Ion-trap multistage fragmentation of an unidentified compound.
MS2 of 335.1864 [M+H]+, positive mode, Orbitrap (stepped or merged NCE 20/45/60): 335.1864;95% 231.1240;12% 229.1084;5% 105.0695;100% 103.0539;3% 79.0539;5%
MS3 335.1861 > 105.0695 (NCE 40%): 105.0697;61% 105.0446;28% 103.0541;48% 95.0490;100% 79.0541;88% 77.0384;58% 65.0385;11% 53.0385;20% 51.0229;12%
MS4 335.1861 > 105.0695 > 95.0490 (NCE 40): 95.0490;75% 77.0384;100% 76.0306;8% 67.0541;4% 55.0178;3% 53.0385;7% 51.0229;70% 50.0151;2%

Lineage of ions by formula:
C20H23N4O+ -(C12H14N4O)-> C8H9+
Which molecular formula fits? C20H22N4O
Record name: N-[(4-METHYLPHENYL)METHYL]-4-(MORPHOLIN-4-YL)PHTHALAZIN-1-AMINE
Resolved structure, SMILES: c1cc(C)ccc1CNc1nnc(N2CCOCC2)c2ccccc12
